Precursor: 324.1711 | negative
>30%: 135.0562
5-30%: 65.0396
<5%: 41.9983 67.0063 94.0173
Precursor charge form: [M-H]-
Monoisotopic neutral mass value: 325.1790
Formulas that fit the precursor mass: C11H27N5O4S (0.0 ppm), C19H23N3O2 (-2.0 ppm), C10H25FN7O2P (-2.3 ppm), C12H20FN9O (+2.7 ppm), C12H23N9S (-4.1 ppm); 14 CHNOPSFCl formulas within 5 ppm
What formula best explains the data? C19H23N3O2
Give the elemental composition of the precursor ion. C19H22N3O2-
Determine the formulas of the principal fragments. 135.0562 C7H7N2O-, 94.0173 C4H2N2O-, 41.9983 CNO-
Diagnostic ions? 41.9983 = cyanate
Substructures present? amide; benzene ring; pyrimidine
Which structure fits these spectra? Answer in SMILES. CCC(C(=O)NCCn1cnc(C2CC2)cc1=O)c1ccccc1
Instrument: Orbitrap ID-X, MSn scans merged into one pseudo-MS2
Energy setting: NCE 20/30/40/60 merged
